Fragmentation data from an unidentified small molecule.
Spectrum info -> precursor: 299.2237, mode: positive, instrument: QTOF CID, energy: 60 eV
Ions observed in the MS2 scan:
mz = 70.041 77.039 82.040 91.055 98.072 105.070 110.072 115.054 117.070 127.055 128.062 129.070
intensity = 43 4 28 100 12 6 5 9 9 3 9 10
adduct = [M+H]+
formula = C18H26N4
smiles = CCn1nncc1CNCC1CCC(c2ccccc2)CC1
